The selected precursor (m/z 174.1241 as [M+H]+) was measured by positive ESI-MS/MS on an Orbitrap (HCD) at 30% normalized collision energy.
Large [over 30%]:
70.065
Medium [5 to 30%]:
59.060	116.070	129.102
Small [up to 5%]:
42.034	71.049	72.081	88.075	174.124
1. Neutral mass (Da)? 173.1164
2. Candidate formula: C7H15N3O2
3. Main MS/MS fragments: 129.102 C6H13N2O+; 116.070 C5H10NO2+; 70.065 C4H8N+; 59.060 C2H7N2+
4. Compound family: Amino acids, peptides, and analogues
5. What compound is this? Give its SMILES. CC(N)=NCCCC(N)C(=O)O
6. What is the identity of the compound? N5-(1-Iminoethyl)ornithine
